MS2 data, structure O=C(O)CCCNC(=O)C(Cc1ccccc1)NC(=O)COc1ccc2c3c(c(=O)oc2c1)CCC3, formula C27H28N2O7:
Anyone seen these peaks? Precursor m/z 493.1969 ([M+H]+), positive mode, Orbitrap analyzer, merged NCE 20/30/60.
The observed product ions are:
        mz  INTENSITY
=====================
   86.0599         16
   87.0439         27
  104.0705        100
  105.0697         26
  117.0697          8
  120.0807         25
  132.0807         69
  187.0753         14
  203.0701         16
  215.0702         32
  362.1386         91
  390.1339         44
